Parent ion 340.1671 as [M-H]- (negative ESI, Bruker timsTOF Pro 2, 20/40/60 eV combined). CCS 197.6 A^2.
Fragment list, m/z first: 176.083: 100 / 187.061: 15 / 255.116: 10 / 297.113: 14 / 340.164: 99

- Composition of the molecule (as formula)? C19H23N3O3
- Output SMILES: CC(C)c1noc(C23CCCC2CN(C(=O)c2cccc(O)c2)C3)n1
